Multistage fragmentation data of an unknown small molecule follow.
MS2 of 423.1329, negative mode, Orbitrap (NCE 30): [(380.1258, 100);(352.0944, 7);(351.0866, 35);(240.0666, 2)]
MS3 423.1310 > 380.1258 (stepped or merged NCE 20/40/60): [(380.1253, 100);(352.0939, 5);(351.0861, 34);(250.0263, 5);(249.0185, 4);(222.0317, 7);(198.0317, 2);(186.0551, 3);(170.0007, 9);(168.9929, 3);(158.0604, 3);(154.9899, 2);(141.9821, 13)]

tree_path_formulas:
C20H24ClN2O6- -(CHNO)-> C19H23ClNO5-
Which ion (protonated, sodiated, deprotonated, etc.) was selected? [M-H]-. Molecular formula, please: C20H25ClN2O6. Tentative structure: Oc1c(Cl)cc(C2NC(=O)N(C)C(C)=C2C(=O)OCC2CCCO2)cc1OCC.
